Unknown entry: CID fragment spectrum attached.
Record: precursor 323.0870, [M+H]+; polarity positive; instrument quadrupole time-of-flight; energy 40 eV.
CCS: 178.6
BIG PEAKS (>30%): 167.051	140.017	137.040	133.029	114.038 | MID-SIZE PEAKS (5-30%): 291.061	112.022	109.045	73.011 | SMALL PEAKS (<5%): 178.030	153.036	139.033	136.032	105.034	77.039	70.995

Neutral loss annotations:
CH4O (methanol) to 291.061
Candidate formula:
C15H15FN2O3S
SMILES:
COC(=O)c1ccc(F)c(CNC(=O)c2sc(C)nc2C)c1
